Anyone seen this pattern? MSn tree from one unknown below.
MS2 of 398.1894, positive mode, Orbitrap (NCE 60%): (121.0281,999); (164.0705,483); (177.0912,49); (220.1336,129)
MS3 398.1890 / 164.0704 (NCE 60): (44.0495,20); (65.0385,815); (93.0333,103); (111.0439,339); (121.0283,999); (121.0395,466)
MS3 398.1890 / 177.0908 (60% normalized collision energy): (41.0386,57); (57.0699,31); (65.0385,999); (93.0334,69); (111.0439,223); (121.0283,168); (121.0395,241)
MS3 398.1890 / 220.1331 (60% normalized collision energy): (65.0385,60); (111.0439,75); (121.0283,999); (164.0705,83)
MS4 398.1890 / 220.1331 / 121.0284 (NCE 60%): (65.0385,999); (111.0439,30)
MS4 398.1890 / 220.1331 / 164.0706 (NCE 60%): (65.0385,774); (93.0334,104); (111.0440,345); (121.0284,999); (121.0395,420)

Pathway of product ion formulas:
C22H28N3O2S+, minus C13H18N2S gives C9H10NO2+
C22H28N3O2S+, minus C11H15N3S gives C11H13O2+
C22H28N3O2S+, minus C9H10N2S gives C13H18NO2+, minus C6H13N gives C7H5O2+
C22H28N3O2S+, minus C9H10N2S gives C13H18NO2+, minus C4H8 gives C9H10NO2+
{"adduct": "[M+H]+", "formula": "C22H27N3O2S", "smiles": "C(Cn1nc(C)c(-c2ccsc2)c1C)NC(=O)c1ccc(OCCCC)cc1"}
